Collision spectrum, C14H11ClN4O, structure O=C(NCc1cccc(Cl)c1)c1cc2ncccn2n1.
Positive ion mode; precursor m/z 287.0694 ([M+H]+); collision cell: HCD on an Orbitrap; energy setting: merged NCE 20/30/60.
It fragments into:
strong (>30%): 125.015 [C7H6Cl+]
medium (5-30%): 270.043 [C14H9ClN3O+] 164.045 89.038 [C7H5+]
weak (<5%): 287.070 [C14H12ClN4O+] 235.074 98.999
